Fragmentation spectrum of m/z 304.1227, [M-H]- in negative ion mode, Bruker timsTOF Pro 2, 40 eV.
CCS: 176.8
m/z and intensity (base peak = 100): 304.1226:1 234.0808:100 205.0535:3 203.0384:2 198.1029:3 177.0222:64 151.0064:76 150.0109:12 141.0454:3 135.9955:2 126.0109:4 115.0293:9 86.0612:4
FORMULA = C16H20ClN3O
SMILES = C1CN(C(=O)CCC)CCC1Nc1cccc(Cl)c1C#N
